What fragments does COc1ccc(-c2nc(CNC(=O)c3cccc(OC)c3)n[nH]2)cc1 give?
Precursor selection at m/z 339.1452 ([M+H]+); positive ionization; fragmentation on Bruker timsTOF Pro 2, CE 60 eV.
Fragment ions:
High, >30%: m/z 77.039 / 92.026 / 107.050 / 134.061 / 135.044
Mid, 5-30%: m/z 79.055
Low, <5%: m/z 91.042 / 119.038
CCS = 185.9
